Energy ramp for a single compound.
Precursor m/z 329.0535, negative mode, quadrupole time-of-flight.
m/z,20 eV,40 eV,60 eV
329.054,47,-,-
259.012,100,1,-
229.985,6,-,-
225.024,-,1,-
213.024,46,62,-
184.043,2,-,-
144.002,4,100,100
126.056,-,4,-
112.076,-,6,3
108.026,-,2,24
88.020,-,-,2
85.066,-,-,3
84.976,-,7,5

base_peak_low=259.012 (C10H9ClFN2OS-); base_peak_high=144.002 (C6H4ClFN-)
{"adduct": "[M-H]-", "fragments": "259.012 C10H9ClFN2OS-, 213.024 C9H7ClFN2O-, 144.002 C6H4ClFN-, 108.026 C6H3FN-", "formula": "C14H16ClFN2O2S", "smiles": "CCCC(=O)N1CSCC1C(=O)Nc1cc(F)ccc1Cl"}
